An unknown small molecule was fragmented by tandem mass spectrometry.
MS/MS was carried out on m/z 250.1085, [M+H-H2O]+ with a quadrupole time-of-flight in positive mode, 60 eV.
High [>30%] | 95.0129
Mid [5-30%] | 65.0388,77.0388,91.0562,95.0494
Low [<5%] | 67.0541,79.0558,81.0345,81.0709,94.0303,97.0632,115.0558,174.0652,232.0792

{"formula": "C13H17NO5", "groups": "carboxylic acid; amide; furan", "smiles": "C1CC(C(CNC(=O)c2ccco2)C(=O)O)CCO1"}
